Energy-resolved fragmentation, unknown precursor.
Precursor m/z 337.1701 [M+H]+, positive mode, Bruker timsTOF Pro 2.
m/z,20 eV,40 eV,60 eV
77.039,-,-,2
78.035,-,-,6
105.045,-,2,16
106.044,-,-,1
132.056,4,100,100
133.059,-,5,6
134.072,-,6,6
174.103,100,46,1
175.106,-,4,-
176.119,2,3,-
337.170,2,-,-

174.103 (C10H12N3+) is most intense at low collision energy but is overtaken by 132.056 (C7H6N3+) at high collision energy.
What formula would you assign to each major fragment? 174.103 C10H12N3+; 132.056 C7H6N3+. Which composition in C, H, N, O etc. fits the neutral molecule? C16H24N4O2S. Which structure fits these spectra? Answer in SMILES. CC(C)n1ncc2cc(CN3CCC(C)S(=O)(=O)CC3)cnc21.
